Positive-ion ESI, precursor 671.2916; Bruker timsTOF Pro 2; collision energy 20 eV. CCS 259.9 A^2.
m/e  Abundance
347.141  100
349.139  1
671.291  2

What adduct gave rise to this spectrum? [2M+Na]+
Neutral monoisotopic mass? 324.1508
Formula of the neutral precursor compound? C16H24N2O3S
